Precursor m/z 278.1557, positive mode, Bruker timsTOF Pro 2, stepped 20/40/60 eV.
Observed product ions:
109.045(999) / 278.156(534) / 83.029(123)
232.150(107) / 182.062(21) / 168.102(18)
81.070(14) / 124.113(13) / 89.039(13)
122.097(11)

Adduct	[M+H]+
Neutral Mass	277.1478
Precursor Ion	C16H21FNO2+
Fragments	232.150 C15H19FN+; 109.045 C7H6F+
Neutral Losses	CH2O2 (formic acid (or H2O + CO)) to 232.150
Diagnostic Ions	109.045 = fluorobenzyl
Formula	C16H20FNO2
Rdbe	7
Groups	carboxylic acid, tertiary amine, benzene ring, pyrrolidine, aryl fluoride
Smiles	O=C(O)C1CC2CCCCC2N1Cc1ccccc1F
